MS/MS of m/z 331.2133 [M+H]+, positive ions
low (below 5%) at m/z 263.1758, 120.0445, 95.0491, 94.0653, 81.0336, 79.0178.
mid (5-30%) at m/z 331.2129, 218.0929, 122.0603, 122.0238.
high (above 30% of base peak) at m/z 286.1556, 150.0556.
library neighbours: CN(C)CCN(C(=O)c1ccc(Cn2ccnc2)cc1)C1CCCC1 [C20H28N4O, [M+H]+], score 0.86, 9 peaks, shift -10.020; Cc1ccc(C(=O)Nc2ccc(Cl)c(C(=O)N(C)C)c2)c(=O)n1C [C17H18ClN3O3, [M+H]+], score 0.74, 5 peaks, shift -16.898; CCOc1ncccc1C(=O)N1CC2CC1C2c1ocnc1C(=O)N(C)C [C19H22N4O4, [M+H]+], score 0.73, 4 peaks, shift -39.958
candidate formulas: C18H26N4O2 (+1.4 ppm), C13H26F4N4O (+5.3 ppm), C17H30O6 (+5.4 ppm); 20 CHNOPSFCl formulas within 10 ppm
formula: C18H26N4O2
fragments: 286.1556 C16H20N3O2+, 218.0929 C11H12N3O2+, 122.0603 C7H8NO+, 81.0336 C5H5O+, 79.0178 C5H3O+
neutral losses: C2H7N (dimethylamine or ethylamine) to 286.1556
smiles: C(CN(C)C)N(C(=O)c1ccc(Cn2cccn2)o1)C1CCCC1
instrument: Bruker timsTOF Pro 2
collision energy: 20/40/60 eV combined
ccs: 179.7
